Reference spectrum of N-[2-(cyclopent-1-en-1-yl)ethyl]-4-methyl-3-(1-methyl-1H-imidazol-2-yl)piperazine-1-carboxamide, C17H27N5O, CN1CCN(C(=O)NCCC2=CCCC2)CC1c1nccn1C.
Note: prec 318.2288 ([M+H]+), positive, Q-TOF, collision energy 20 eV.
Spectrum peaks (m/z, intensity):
# strong, > 30 %
83.060 [C4H7N2+] / 181.145 [C9H17N4+] / 236.176 [C13H22N3O+] / 318.229 [C17H28N5O+]
# medium, 5–30 %
99.092 [C5H11N2+] / 142.098 [C6H12N3O+] / 154.098 [C7H12N3O+] / 207.125 [C10H15N4O+]
CCS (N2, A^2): 177.2
